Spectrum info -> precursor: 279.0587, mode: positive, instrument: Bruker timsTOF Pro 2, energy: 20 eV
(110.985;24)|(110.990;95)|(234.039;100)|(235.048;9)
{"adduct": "[M+H]+", "formula": "C13H11FN2O2S", "fragments": "235.048 C12H10FNOS+, 234.039 C12H9FNOS+, 110.990 C5H3OS+", "smiles": "NC(=O)C(NC(=O)c1ccsc1)c1ccc(F)cc1"}
